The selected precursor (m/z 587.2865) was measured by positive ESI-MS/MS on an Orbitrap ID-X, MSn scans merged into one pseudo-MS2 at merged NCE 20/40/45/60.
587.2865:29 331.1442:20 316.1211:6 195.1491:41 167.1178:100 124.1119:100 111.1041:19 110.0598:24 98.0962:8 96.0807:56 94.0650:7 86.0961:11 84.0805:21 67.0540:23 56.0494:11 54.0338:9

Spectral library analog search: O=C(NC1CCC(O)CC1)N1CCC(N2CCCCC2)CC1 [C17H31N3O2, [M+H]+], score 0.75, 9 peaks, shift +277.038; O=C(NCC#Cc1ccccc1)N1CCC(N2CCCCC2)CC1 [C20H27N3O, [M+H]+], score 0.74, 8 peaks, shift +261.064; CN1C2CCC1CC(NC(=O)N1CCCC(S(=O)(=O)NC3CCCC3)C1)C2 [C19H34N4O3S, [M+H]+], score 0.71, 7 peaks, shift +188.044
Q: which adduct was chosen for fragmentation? [M+H]+
Formula: C33H38N4O6
Assign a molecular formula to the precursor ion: C33H39N4O6+
Give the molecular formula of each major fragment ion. 331.1442 C21H19N2O2+; 195.1491 C11H19N2O+; 167.1178 C9H15N2O+; 124.1119 C8H14N+; 110.0598 C6H8NO+; 96.0807 C6H10N+; 84.0805 C5H10N+; 67.0540 C5H7+
Class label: Camptothecins
Biosynthetic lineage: Alkaloids / Tryptophan alkaloids / Pyrroloquinoline alkaloids
Compound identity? irinotecan
Suggested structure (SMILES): CCc1c2c(nc3ccc(OC(=O)N4CCC(N5CCCCC5)CC4)cc13)-c1cc3c(c(=O)n1C2)COC(=O)C3(O)CC
Found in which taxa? Taiwanofungus camphoratus, Glycyrrhiza glabra
